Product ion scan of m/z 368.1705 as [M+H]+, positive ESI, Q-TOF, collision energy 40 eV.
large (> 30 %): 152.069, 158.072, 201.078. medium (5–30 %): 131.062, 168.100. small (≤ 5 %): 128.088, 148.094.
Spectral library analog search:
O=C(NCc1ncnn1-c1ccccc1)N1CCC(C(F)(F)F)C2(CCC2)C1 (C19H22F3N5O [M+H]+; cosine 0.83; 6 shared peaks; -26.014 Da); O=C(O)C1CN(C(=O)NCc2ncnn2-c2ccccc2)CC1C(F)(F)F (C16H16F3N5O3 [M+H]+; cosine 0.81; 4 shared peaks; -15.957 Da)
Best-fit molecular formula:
C17H20F3N5O
What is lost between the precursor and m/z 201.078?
C7H12F3N
Proposed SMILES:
CC1(C)C(C(F)(F)F)CCN1C(=O)NCc1ncnn1-c1ccccc1
